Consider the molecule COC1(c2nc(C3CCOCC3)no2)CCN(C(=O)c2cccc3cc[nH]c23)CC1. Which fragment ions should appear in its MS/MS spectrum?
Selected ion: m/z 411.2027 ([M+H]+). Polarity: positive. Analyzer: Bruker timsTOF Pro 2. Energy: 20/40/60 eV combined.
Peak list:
89.0394 <3>; 116.0503 <33> = C8H6N+; 144.0453 <100> = C9H6NO+; 379.1773 <6> = C21H23N4O3+; 411.2035 <26> = C22H27N4O4+
CCS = 191.0
